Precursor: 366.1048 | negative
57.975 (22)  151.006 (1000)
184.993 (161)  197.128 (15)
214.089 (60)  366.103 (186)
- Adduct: [M-H]-
- Which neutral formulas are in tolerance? C17H22ClN3O2S (-0.1 ppm), C12H25ClF2NO5P (-1.7 ppm), C25H18ClN (-1.9 ppm), C13H20F3N5S2 (+2.3 ppm); 55 CHNOPSFCl formulas within 5 ppm
- Write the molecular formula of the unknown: C17H22ClN3O2S
- Rings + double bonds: 8
- Translate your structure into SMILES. N(C1=NC(=O)C(CC(=O)NCCCCCC)S1)c1ccc(Cl)cc1
- Instrument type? Orbitrap ID-X
- CE: 20% (normalized)
